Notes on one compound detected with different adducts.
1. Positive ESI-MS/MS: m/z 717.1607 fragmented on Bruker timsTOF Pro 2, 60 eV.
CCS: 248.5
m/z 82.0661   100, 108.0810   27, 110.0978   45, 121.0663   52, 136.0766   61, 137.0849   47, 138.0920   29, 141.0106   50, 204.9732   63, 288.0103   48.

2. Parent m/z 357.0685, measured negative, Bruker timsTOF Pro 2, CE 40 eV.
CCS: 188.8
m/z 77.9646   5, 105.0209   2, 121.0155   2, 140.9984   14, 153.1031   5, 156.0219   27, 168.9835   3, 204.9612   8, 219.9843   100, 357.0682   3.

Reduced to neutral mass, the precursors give 358.0767 from 717.1607 as [2M+H]+; 358.0758 from 357.0685 as [M-H]-.
Q: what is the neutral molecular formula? C15H19ClN2O4S
Fragment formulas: from the [2M+H]+ precursor, 141.0106 C7H6ClO+, 136.0766 C8H10NO+, 121.0663 C8H9O+, 110.0978 C7H12N+, 82.0661 C5H8N+
Tentative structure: COc1ccc(Cl)c(S(=O)(=O)NC2CCC(=O)NC2C2CC2)c1
